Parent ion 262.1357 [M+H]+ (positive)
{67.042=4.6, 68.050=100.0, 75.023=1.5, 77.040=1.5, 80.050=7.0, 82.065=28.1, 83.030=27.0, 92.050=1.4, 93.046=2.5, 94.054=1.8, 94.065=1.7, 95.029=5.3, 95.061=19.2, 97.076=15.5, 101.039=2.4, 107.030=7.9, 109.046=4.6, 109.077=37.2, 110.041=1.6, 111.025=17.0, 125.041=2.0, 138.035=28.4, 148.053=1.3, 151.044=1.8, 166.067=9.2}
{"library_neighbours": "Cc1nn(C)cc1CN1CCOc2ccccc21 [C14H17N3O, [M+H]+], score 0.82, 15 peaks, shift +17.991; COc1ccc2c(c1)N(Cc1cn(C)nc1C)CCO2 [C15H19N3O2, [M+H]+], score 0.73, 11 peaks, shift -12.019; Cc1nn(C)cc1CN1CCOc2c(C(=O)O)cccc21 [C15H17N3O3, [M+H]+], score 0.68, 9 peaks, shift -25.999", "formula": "C14H16FN3O", "diagnostic_ions": "109.046 = fluorobenzyl", "rdbe": "8", "groups": "aniline nitrogen, benzene ring, pyrazole, aryl fluoride", "name": "4-[(1,3-dimethyl-1H-pyrazol-4-yl)methyl]-7-fluoro-3,4-dihydro-2H-1,4-benzoxazine", "smiles": "Cc1nn(C)cc1CN1CCOc2cc(F)ccc21", "instrument": "Bruker timsTOF Pro 2", "collision_energy": "60 eV", "ccs": "161.9"}
